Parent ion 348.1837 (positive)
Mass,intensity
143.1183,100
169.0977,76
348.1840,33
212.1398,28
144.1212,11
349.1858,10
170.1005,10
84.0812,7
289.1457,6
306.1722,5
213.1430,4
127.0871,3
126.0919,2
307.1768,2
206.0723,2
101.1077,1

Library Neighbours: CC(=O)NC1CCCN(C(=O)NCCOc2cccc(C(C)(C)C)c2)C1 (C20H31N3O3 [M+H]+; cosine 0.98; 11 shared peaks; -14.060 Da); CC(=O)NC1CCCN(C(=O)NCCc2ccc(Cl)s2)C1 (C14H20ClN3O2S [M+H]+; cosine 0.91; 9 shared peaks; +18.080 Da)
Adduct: [M+H]+
Candidate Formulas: C17H22FN5O2 (+1.9 ppm), C17H25N5OS (-4.5 ppm), C13H28ClF2N3O3 (-6.6 ppm), C14H26FN5O2S (-7.8 ppm), C12H20F3N9 (-8.5 ppm); 40 CHNOPSFCl formulas within 10 ppm
Formula: C17H22FN5O2
Diagnostic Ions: 84.0812 = tetrahydropyridinium (piperidine type)
Smiles: CC(=O)NC1CCCN(C(=O)NCCNc2cccc(F)c2C#N)C1
Name: N-{2-[(2-cyano-3-fluorophenyl)amino]ethyl}-3-acetamidopiperidine-1-carboxamide
Instrument: Bruker timsTOF Pro 2
Collision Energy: 20 eV
Ccs: 177.5
